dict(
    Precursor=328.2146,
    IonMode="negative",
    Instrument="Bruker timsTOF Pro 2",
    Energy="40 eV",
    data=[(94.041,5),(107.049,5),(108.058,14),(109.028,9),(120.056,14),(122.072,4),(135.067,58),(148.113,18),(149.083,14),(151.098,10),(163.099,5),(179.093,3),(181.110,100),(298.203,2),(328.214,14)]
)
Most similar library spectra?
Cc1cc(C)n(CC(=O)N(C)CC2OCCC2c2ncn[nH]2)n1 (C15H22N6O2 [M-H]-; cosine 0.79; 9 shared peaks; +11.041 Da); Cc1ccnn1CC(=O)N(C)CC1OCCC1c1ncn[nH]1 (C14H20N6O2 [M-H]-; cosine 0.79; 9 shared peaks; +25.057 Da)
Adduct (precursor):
[M-H]-
Neutral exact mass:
329.2216
Candidate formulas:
C10H29ClFN9 (+0.1 ppm), C18H27N5O (+1.0 ppm), C16H32N3O2P (-4.1 ppm), C17H32ClN3O (-4.6 ppm), C12H29F2N5O3 (-6.0 ppm); 12 CHNOPSFCl formulas within 10 ppm
Give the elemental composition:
C18H27N5O
Peak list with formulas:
181.110 C8H13N4O-, 151.098 C7H11N4-, 149.083 C7H9N4-, 148.113 C10H14N-, 135.067 C6H7N4-, 120.056 C6H6N3-, 109.028 C4H3N3O-, 108.058 C5H6N3-
How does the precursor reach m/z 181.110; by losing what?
C10H13N
Give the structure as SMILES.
Cc1nc(C(C)C)ccc1CN(C)CC1OCCC1c1ncn[nH]1
